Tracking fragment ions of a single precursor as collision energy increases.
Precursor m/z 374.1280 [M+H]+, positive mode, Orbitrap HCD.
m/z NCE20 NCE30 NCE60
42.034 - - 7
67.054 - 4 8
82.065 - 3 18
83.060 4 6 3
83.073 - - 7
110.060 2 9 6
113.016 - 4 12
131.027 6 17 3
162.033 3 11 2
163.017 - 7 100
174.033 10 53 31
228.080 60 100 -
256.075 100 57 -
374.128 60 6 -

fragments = 256.075 C10H14N3O3S+; 228.080 C9H14N3O2S+; 174.033 C5H8N3O2S+; 162.033 C4H8N3O2S+; 82.065 C5H8N+
formula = C17H19N5O3S
smiles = n1(C)cnc(S(=O)(=O)N2CCC(C(=O)Nc3cccc(C#N)c3)CC2)c1
